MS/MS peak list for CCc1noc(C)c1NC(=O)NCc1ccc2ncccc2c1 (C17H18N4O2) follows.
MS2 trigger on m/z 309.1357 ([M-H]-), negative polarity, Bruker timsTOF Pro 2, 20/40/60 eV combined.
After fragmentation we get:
+++ [> 30 %]: 294.114 [C16H14N4O2-],254.093,183.057 [C11H7N2O-],157.077 [C10H9N2-]
++ [5–30 %]: 155.062 [C10H7N2-],142.067 [C10H8N-],111.020
+ [≤ 5 %]: 239.070,236.083,185.075,184.042,166.065,158.060,152.059 [C7H8N2O2-],128.049 [C9H6N-]
CCS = 189.2
